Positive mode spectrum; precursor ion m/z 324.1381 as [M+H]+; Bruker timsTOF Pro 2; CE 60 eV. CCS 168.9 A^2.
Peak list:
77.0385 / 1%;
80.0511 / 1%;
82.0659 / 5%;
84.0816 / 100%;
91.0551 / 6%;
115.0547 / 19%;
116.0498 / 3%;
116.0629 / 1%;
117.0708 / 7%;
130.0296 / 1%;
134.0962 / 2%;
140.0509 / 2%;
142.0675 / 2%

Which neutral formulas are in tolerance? C15H21N3O3S (+1.4 ppm), C10H16F3N7O2 (-2.9 ppm), C11H21N3O8 (-6.3 ppm), C16H22NO4P (+6.7 ppm), C9H21ClF3N5O2 (-8.6 ppm); 42 CHNOPSFCl formulas within 10 ppm
Neutral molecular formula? C15H21N3O3S
Proposed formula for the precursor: C15H22N3O3S+
Annotated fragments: 117.0708 C9H9+; 115.0547 C9H7+; 84.0816 C5H10N+; 82.0659 C5H8N+
Structurally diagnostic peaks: 84.0816 = tetrahydropyridinium (piperidine type)
SMILES: C=C(CNC(=O)N1CCCC(S(N)(=O)=O)C1)c1ccccc1
